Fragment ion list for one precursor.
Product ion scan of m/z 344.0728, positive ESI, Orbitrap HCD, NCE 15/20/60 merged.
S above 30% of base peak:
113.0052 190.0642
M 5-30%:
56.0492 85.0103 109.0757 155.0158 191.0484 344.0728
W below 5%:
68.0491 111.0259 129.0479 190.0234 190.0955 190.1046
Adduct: [M+H]+
Formula: C13H17N3O4S2
Smiles: CCn1cc(S(=O)(=O)NC(CC(=O)O)c2ccsc2)nc1C
